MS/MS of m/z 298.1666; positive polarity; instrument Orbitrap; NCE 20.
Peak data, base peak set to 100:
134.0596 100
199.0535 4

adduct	[M+H]+
formula	C16H19N5O
smiles	CNc1ccccc1C(=O)N1CCN(c2cnccn2)CC1
